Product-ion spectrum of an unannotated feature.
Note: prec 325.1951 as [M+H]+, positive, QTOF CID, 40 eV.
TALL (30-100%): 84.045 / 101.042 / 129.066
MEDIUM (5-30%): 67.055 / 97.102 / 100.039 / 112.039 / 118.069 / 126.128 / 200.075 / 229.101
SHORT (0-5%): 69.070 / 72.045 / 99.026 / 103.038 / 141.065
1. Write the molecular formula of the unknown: C17H28N2O2S
2. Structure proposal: O=C(NC1CCSCC1)C1CC(=O)N(C2CCCCCC2)C1
